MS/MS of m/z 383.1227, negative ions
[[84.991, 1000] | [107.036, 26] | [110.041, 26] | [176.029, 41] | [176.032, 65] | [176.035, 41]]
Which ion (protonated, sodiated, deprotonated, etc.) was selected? [M-H]-. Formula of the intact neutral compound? C18H19F3N2O4. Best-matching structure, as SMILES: c1cc(NC(=O)NCCc2ccc(OC)c(OC)c2)ccc1OC(F)(F)F. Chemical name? 3-[2-(3,4-dimethoxyphenyl)ethyl]-1-[4-(trifluoromethoxy)phenyl]urea. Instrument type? Bruker timsTOF Pro 2. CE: 60 eV. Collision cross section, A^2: 187.3.
